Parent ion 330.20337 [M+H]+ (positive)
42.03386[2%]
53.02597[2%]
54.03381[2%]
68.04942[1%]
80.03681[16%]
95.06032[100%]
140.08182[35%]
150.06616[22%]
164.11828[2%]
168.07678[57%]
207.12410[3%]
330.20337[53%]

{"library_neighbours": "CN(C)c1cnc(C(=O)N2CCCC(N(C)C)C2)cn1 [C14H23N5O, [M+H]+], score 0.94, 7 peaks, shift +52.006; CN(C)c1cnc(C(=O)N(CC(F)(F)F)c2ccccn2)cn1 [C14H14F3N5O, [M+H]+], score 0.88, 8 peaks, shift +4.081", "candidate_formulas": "C12H28FN3O6 (-0.4 ppm), C16H31N3S2 (+0.5 ppm), C16H23N7O (-1.0 ppm), C11H23F4N7 (+3.0 ppm); 9 CHNOPSFCl formulas within 5 ppm", "formula": "C16H23N7O", "groups": "amide; piperidine", "smiles": "CCn1cnnc1C1CCCN(C(=O)c2cnc(N(C)C)cn2)C1", "instrument": "Orbitrap ID-X, MSn scans merged into one pseudo-MS2", "collision_energy": "merged NCE 20/30/40/45/60"}
